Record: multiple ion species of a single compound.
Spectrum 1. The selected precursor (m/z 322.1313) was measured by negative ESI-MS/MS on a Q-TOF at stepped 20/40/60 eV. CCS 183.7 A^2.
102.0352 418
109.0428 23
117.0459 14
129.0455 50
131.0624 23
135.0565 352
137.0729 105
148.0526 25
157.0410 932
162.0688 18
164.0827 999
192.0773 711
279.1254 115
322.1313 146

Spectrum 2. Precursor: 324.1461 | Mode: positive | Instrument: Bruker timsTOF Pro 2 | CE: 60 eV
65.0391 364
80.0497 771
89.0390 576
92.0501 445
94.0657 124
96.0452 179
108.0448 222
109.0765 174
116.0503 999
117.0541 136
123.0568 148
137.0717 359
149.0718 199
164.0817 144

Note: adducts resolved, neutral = 323.1386 from 322.1313 as [M-H]-, 323.1388 from 324.1461 as [M+H]+.
Formula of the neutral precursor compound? C17H17N5O2. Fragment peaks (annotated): from the [M-H]- precursor, 192.0773 C9H10N3O2-; 164.0827 C8H10N3O-; 157.0410 C9H5N2O-; 135.0565 C7H7N2O-; 102.0352 C7H4N-. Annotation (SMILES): Cn1cnc2c(c1=O)CCN(C(=O)NCc1ccc(C#N)cc1)C2.
